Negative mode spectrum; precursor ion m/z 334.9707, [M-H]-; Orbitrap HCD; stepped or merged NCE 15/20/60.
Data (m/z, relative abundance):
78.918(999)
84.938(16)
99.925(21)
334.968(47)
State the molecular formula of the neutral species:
C10H13BrN2O4S
Inferred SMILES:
COC(=O)c1nc(NC(=O)OC(C)(C)C)sc1Br
